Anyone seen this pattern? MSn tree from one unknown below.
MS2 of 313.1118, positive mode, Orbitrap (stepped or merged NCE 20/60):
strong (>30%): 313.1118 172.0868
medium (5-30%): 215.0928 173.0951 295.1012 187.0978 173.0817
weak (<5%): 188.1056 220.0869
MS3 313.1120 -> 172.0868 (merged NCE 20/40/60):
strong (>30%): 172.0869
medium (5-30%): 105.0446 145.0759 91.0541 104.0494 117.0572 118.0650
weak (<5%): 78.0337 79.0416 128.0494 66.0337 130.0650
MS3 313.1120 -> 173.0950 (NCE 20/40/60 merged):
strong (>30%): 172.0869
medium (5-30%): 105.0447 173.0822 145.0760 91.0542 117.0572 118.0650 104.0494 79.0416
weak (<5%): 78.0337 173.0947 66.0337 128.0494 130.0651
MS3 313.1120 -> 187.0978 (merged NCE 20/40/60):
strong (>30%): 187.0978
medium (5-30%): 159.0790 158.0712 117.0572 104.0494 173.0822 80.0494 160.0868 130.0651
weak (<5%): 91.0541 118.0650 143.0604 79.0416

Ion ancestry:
C16H17N4OS+ -(C6H7NOS)-> C10H10N3+
C16H17N4OS+ -(C6H6OS)-> C10H11N4+
How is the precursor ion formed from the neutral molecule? [M+H]+. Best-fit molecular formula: C16H16N4OS. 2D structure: O=C(Cc1cccs1)NCc1cc(-c2ccncc2)nn1C.
